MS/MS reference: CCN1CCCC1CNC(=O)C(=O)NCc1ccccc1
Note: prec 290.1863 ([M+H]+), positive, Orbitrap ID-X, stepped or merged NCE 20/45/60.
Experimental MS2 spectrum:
56.049   36 = C3H6N+, 58.065   78 = C3H8N+, 82.065   22 = C5H8N+, 84.081   214 = C5H10N+, 91.054   222 = C7H7+, 98.096   97 = C6H12N+, 112.112   385 = C7H14N+, 127.086   113 = C6H11N2O+, 155.118   383 = C8H15N2O+, 163.075   28, 290.186   999 = C16H24N3O2+
